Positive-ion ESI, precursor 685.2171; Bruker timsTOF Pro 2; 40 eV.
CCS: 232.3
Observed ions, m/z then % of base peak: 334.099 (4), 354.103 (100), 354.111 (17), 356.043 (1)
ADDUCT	[2M+Na]+
FORMULA	C14H16F3N3O3
PRECURSOR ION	C28H32F6N6NaO6+
